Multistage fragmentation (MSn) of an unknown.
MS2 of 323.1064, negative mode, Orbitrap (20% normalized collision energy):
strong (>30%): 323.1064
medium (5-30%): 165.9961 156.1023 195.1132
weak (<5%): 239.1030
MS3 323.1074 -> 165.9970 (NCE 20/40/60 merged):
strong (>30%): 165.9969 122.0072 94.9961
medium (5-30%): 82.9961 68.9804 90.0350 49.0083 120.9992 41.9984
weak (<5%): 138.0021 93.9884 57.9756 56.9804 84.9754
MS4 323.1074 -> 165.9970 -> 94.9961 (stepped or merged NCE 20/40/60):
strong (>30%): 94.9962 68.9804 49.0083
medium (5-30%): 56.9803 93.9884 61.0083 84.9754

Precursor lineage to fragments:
C15H19N2O4S- -(C8H15NO2)-> C7H4NO2S- -(C2HNO2)-> C5H3S-
adduct: [M-H]-
formula: C15H20N2O4S
smiles: C(=O)(O)CCC1CCCN(C(=O)CNC(=O)c2cccs2)C1
